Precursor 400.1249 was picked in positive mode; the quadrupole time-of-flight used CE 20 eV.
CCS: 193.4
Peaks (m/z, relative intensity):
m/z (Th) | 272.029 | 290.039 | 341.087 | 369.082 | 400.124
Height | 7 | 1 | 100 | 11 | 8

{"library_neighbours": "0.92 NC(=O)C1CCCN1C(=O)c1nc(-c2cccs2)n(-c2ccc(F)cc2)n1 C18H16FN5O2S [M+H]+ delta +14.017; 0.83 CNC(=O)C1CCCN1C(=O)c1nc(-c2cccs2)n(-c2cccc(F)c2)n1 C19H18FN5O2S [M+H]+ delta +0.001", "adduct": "[M+H]+", "formula": "C19H18FN5O2S", "precursor_ion": "C19H19FN5O2S+", "fragments": "369.082 C18H14FN4O2S+; 341.087 C17H14FN4OS+; 272.029 C13H7FN3OS+", "groups": "amide; benzene ring; pyrrolidine; thiophene; aryl fluoride", "name": "(2S)-1-[1-(4-fluorophenyl)-5-(thiophen-2-yl)-1H-1,2,4-triazole-3-carbonyl]-N-methylpyrrolidine-2-carboxamide", "smiles": "c1ccc(-c2nc(C(=O)N3CCCC3C(=O)NC)nn2-c2ccc(F)cc2)s1"}
